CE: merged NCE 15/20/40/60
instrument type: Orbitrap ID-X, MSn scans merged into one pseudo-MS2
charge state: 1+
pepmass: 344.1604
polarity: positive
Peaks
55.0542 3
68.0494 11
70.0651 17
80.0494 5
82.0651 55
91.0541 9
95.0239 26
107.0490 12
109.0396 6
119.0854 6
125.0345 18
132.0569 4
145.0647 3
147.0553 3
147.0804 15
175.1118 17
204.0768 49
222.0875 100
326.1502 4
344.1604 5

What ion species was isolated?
[M+H]+
Elemental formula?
C18H21N3O4
Molecular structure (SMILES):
CCOc1ccc(C2CCCN2C(=O)Cn2ccc(C(=O)O)n2)cc1
